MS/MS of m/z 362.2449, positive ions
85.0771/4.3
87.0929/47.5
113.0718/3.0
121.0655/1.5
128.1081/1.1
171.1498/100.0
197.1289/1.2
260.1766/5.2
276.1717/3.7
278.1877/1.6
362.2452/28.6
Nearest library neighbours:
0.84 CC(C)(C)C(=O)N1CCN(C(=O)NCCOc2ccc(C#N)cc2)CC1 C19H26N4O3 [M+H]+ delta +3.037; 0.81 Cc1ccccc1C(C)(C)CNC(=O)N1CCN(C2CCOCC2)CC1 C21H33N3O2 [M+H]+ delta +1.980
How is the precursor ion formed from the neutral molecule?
[M+H]+
Formulas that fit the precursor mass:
C17H32FN3O4 (-0.2 ppm), C20H31N3O3 (+3.0 ppm), C20H34ClF2N (+7.9 ppm), C25H31NO (-8.1 ppm), C17H33ClFN5 (-8.9 ppm); 20 CHNOPSFCl formulas within 10 ppm
Suggest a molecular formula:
C20H31N3O3
Main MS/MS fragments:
260.1766 C15H22N3O+, 171.1498 C9H19N2O+, 87.0929 C4H11N2+
Give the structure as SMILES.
CC(C)(C)C(=O)N1CCN(C(=O)NCCCc2cccc(OC)c2)CC1
MS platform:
Bruker timsTOF Pro 2
CE:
20/40/60 eV combined
Collision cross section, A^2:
183.1
